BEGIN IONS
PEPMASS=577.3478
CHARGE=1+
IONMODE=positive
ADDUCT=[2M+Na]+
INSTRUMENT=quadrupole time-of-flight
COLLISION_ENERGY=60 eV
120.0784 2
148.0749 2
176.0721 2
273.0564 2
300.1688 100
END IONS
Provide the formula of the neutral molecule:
C15H23N3O2
Formula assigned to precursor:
C30H46N6NaO4+
Determine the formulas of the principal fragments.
300.1688 C15H23N3NaO2+
Contained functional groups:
amide
Annotation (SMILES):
CC(C)n1cccc1C(=O)N(C)C1(C(N)=O)CCCC1
Name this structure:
N-(1-carbamoylcyclopentyl)-N-methyl-1-(propan-2-yl)-1H-pyrrole-2-carboxamide
